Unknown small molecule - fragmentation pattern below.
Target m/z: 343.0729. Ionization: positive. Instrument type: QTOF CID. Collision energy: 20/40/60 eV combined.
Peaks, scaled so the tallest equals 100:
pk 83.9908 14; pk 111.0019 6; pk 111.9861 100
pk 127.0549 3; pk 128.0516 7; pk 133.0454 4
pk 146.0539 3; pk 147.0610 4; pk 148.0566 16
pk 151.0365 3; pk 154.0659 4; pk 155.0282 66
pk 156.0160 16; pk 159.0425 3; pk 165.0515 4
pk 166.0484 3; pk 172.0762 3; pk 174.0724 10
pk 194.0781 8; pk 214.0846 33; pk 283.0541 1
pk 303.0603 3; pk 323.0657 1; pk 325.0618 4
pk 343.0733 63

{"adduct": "[M+H]+", "formula": "C15H13F3N2O2S", "smiles": "O=C(c1cscn1)N1CCOC(c2ccccc2C(F)(F)F)C1"}
